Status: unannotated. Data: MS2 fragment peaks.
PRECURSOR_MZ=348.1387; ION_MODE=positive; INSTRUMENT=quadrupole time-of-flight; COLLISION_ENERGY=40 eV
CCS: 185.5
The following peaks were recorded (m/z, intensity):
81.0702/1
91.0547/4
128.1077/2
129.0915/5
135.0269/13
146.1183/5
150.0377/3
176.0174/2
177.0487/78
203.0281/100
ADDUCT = [M+H]+
NEUTRAL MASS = 347.1304
PRECURSOR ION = C17H22N3O3S+
FRAGMENTS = 203.0281 C10H7N2OS+; 177.0487 C9H9N2S+; 129.0915 C7H13O2+
FORMULA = C17H21N3O3S
RDBE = 9
GROUPS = alcohol, urea, benzene ring, thiazole
SMILES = O=C(NCC1(CO)CCOCC1)Nc1nc(-c2ccccc2)cs1
